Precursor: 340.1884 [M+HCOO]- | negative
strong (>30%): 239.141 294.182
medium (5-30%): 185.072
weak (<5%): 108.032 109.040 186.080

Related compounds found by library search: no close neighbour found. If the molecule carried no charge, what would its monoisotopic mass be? 295.1896. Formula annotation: C15H25N3O3. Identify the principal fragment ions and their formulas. 294.182 C15H24N3O3-, 239.141 C12H19N2O3-. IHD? 5. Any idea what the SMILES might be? CCc1noc(C)c1NC(=O)NCCCC1CCCCO1. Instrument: Bruker timsTOF Pro 2. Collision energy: stepped 20/40/60 eV. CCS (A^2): 184.8.
